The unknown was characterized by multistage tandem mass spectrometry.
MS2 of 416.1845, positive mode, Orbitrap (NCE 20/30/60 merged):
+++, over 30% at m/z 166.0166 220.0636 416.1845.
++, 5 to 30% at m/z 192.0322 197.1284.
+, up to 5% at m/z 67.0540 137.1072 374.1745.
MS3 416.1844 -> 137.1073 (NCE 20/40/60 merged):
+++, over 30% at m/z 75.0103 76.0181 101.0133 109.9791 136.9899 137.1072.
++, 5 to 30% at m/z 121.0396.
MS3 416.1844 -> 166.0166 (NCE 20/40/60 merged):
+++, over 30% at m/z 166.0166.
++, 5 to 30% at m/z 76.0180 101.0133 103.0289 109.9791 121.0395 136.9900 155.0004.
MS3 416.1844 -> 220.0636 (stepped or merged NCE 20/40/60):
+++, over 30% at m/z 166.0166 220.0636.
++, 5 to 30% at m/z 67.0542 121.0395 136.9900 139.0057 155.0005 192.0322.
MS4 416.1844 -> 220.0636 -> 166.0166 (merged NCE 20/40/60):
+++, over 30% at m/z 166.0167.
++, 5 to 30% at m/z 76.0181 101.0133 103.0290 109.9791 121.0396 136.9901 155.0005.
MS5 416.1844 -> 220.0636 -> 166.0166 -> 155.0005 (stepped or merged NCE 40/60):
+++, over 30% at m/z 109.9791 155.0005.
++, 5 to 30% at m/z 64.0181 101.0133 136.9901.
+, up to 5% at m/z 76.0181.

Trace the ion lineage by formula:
C21H27ClN5O2+ -(C13H14ClN3O2)-> C8H13N2+
C21H27ClN5O2+ -(C14H22N2O2)-> C7H5ClN3+
C21H27ClN5O2+ -(C10H16N2O2)-> C11H11ClN3+ -(C4H6)-> C7H5ClN3+
adduct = [M+H]+
formula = C21H26ClN5O2
smiles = CC(=O)N1CCN(CC#CCOC2CCN(c3ncc(C#N)cc3Cl)CC2)CC1
name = 6-(4-{[4-(4-acetylpiperazin-1-yl)but-2-yn-1-yl]oxy}piperidin-1-yl)-5-chloropyridine-3-carbonitrile
